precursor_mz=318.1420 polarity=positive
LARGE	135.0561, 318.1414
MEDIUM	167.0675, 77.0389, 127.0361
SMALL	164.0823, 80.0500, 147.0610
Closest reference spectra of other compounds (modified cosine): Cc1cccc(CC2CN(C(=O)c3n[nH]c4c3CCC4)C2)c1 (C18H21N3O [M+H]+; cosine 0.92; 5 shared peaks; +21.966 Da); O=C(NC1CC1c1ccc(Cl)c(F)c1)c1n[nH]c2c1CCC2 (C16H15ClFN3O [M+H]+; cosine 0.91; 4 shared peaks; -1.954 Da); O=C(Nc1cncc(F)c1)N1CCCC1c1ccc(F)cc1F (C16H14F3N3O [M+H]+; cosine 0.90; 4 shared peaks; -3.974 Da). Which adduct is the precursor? [M+H]+. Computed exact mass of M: 317.1340. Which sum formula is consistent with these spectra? C17H17F2N3O. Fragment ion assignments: 167.0675 C10H9F2+; 135.0561 C7H7N2O+; 127.0361 C7H5F2+; 77.0389 C6H5+. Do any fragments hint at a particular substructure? 77.0389 = phenyl. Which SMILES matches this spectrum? O=C(c1n[nH]c2c1CCC2)N1CCCC1c1ccc(F)c(F)c1. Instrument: Bruker timsTOF Pro 2. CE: stepped 20/40/60 eV. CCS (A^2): 172.9.
